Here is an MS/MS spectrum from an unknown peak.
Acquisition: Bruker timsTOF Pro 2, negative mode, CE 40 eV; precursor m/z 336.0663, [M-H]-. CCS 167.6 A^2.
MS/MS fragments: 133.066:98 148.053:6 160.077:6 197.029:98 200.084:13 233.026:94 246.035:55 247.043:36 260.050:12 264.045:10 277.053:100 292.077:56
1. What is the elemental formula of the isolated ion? C14H14N3O5S-
2. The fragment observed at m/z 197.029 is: C9H9O3S-
3. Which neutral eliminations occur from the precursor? CO2 (carbon dioxide) to 292.077
4. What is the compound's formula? C14H15N3O5S
5. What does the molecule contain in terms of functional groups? carboxylic acid, aniline nitrogen, sulfonamide, benzene ring, pyrazole
6. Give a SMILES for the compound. Cn1ncc(NS(=O)(=O)c2cccc3c2OCCC3)c1C(=O)O
